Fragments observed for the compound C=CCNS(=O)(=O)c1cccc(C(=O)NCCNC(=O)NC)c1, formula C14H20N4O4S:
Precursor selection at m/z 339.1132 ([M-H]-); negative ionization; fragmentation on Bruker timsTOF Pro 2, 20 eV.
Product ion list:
+ (up to 5%): 339.112 [C14H19N4O4S-],227.049 [C9H11N2O3S-] | +++ (over 30%): 308.071 [C13H14N3O4S-],282.092 [C12H16N3O3S-],265.065 [C12H13N2O3S-]
CCS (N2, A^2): 171.3
